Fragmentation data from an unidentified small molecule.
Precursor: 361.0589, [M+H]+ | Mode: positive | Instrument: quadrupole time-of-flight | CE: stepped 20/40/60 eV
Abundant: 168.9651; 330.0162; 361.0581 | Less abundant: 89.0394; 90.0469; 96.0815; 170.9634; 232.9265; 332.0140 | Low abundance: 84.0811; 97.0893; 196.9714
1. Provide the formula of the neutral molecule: C14H21BrN2O2S
2. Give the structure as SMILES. CNCC1CCN(S(=O)(=O)c2cccc(C)c2Br)CC1
